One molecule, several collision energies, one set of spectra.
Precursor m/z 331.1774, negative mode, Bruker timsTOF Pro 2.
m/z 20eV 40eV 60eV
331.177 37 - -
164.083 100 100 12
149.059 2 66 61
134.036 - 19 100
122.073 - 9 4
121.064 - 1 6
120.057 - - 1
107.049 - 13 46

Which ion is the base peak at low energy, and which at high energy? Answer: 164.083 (C8H10N3O-) and 134.036 (C6H4N3O-), respectively.
Adduct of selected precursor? [M-H]-
What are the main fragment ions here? 164.083 C8H10N3O-, 149.059 C9H9O2-, 134.036 C6H4N3O-, 107.049 C7H7O-
Neutral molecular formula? C17H24N4O3
Propose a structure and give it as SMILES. CC(=O)N(C)c1ccc(NC(=O)NC2CCCC3OCCC23)cn1
